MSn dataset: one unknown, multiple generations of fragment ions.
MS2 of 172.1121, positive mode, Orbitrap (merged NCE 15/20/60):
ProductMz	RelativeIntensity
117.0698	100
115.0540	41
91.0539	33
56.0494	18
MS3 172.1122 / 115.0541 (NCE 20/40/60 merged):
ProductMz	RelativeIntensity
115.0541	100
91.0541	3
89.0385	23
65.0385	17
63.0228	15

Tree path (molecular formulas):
C12H14N+, minus C3H7N gives C9H7+
Adduct	[M+H]+
Formula	C12H13N
Class	Benzenoids > Indanes
Smiles	C#CCNC1CCc2ccccc21
Name	rasagiline
